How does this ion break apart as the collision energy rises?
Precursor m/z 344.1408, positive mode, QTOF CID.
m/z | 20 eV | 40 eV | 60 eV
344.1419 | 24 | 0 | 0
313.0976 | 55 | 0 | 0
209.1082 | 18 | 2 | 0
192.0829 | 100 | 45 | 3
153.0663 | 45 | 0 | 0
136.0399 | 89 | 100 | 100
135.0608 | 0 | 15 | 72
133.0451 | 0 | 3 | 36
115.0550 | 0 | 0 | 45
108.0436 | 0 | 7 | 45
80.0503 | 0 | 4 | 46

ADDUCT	[M+H]+
FORMULA	C18H18FN3O3
SMILES	Cc1ccc(C(=O)NC2CC(=O)N(C)C2c2ccc(F)cc2)c(=O)[nH]1
